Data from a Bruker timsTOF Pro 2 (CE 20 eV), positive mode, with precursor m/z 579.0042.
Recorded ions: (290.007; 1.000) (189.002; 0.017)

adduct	[2M+H]+
formula	C9H8FN3O3S2
smiles	COc1ccc(S(=O)(=O)Nc2nncs2)c(F)c1
